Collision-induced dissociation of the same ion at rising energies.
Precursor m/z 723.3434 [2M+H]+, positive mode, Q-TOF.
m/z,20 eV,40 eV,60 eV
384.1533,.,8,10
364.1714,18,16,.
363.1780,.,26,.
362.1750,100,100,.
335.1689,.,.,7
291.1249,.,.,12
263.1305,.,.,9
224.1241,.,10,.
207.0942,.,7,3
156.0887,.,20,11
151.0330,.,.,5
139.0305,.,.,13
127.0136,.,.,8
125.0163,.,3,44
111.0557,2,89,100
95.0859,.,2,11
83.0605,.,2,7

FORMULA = C18H24ClN5O
SMILES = N(CC1(c2ccc(Cl)cc2)CCCCC1)C(=O)c1cn(CCN)nn1
